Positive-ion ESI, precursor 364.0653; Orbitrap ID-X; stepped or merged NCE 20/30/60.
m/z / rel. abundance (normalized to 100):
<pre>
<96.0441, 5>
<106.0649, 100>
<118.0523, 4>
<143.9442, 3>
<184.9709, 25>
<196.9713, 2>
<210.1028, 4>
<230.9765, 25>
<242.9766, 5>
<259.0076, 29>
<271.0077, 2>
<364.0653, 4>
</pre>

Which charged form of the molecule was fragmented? [M+H]+
Determine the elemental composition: C16H18BrN3O2
Molecular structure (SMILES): CCOC(=O)c1nc(N(C)CCc2ccccn2)ccc1Br
